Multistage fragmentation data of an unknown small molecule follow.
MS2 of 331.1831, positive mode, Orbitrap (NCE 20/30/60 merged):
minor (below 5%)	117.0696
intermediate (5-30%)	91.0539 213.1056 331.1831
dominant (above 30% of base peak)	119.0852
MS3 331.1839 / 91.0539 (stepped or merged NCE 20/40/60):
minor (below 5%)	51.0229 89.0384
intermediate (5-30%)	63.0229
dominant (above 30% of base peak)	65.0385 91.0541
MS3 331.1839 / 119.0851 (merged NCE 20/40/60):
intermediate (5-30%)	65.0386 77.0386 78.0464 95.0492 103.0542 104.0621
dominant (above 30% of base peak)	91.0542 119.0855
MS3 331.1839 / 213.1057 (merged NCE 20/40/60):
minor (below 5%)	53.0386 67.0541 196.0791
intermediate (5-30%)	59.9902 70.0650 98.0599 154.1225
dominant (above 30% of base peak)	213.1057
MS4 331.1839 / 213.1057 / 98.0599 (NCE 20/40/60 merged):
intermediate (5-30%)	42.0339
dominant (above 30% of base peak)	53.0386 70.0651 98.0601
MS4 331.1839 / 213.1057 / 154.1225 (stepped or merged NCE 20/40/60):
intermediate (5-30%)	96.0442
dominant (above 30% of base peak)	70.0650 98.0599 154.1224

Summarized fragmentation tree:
C19H27N2OS+, minus C12H20N2OS gives C7H7+
C19H27N2OS+, minus C10H16N2OS gives C9H11+
C19H27N2OS+, minus C9H10 gives C10H17N2OS+, minus CHNS gives C9H16NO+
State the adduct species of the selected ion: [M+H]+. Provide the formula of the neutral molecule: C19H26N2OS. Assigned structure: c1(CCCCC)c(C)[nH]c(SCc2cc(C)ccc2C)nc1=O.
